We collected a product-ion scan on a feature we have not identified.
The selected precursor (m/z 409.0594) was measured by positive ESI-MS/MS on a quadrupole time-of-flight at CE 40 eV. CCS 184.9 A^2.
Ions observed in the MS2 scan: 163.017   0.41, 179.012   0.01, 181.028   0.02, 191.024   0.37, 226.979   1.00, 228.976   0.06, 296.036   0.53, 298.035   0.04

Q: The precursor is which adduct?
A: [M+H]+
Q: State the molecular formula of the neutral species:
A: C14H12F4N4O4S
Q: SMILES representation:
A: C1(c2nc(C(N)=O)no2)CCCN1S(=O)(=O)c1ccc(F)c(C(F)(F)F)c1
